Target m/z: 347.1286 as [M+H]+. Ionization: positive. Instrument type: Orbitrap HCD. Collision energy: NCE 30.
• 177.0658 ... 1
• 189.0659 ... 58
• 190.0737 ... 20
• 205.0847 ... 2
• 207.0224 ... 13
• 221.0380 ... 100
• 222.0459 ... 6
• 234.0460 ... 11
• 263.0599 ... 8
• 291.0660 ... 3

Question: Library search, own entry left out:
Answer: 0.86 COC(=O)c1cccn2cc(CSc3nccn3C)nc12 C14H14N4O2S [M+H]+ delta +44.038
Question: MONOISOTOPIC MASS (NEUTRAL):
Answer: 346.1212
Question: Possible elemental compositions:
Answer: C15H18N6O2S (+0.4 ppm), C16H24Cl2N2O2 (-0.5 ppm), C14H22F4O3S (-3.6 ppm), C8H21ClFN8O2P (+4.5 ppm), C14H23ClN4O2S (-4.9 ppm); 44 CHNOPSFCl formulas within 5 ppm
Question: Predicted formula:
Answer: C15H18N6O2S
Question: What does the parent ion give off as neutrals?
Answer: C4H8 (butene) to 291.0660
Question: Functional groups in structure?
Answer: ester; methoxy; thioether; pyridine; imidazole
Question: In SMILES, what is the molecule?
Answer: n1(C(C)(C)C)nnnc1SCc1cn2cccc(C(=O)OC)c2n1
Question: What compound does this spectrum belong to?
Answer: methyl 2-{[(1-tert-butyl-1H-1,2,3,4-tetrazol-5-yl)sulfanyl]methyl}imidazo[1,2-a]pyridine-8-carboxylate
